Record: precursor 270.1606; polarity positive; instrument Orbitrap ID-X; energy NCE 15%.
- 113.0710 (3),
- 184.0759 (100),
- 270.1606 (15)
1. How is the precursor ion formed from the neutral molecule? [M+H]+
2. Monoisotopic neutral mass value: 269.1528
3. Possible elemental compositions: C8H21ClFN7 (+0.8 ppm), C16H19N3O (+1.9 ppm), C14H24NO2P (-4.2 ppm), C8H23N5O3S (+4.3 ppm); 6 CHNOPSFCl formulas within 5 ppm
4. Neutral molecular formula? C16H19N3O
5. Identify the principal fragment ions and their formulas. 184.0759 C12H10NO+, 113.0710 C5H9N2O+
6. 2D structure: O=C(c1cccn1Cc1ccccc1)N1CCNCC1
